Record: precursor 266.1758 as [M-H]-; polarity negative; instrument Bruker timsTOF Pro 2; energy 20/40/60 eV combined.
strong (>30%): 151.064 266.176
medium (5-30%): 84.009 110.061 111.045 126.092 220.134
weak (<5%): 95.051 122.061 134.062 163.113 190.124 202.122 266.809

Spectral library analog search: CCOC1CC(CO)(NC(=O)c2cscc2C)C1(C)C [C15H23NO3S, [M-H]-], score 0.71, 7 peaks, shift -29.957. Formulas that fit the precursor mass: C13H27F2NS (-0.6 ppm), C15H25NO3 (-1.4 ppm), C8H25N7OS (-3.9 ppm), C11H21N7O (+8.7 ppm); 9 CHNOPSFCl formulas within 10 ppm. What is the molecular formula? C15H25NO3. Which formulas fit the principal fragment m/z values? 220.134 C13H18NO2-; 151.064 C8H9NO2-; 126.092 C7H12NO-; 111.045 C6H7O2-; 84.009 C3H2NO2-. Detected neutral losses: C2H6O (ethanol) to 220.134. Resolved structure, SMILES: CCOC1CC(CO)(NC(=O)C2CC=CC2)C1(C)C.
